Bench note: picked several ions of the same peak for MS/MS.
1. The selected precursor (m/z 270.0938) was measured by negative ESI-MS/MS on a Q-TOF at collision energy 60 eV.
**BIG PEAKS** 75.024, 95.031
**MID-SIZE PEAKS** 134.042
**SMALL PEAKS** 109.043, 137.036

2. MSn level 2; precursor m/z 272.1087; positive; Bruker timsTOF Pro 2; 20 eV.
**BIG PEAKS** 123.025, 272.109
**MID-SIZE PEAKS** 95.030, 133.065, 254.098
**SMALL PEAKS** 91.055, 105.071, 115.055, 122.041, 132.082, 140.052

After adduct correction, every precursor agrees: 271.1011 from 270.0938 as [M-H]-; 271.1014 from 272.1087 as [M+H]+.
Formula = C16H14FNO2
Fragments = from the [M+H]+ precursor, 254.098 C16H13FNO+; 140.052 C7H7FNO+; 123.025 C7H4FO+; 122.041 C7H5FN+; 95.030 C6H4F+
Smiles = O=C(NC1(c2ccccc2)COC1)c1cccc(F)c1
